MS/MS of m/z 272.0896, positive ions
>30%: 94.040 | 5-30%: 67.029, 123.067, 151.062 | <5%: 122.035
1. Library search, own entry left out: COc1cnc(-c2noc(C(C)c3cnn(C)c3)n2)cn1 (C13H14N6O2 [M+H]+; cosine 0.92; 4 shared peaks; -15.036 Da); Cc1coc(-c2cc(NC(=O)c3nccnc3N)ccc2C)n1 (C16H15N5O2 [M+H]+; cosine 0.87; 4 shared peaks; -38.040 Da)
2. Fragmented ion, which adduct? [M+H]+
3. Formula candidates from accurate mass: C8H18NO7P (+0.9 ppm), C11H9N7O2 (+2.0 ppm), C7H14FN3O7 (+2.8 ppm), C8H15F2N3O3S (+7.8 ppm), C7H15ClFN5O3 (-8.9 ppm); 28 CHNOPSFCl formulas within 10 ppm
4. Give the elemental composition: C11H9N7O2
5. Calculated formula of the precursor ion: C11H10N7O2+
6. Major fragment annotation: 151.062 C6H7N4O+, 123.067 C5H7N4+, 122.035 C5H4N3O+, 94.040 C4H4N3+
7. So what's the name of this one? 3-amino-N-[5-(furan-2-yl)-4H-1,2,4-triazol-3-yl]pyrazine-2-carboxamide
8. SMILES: Nc1nccnc1C(=O)Nc1nnc(-c2ccco2)[nH]1
9. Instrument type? Bruker timsTOF Pro 2
10. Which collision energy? 40 eV
11. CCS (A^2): 157.7
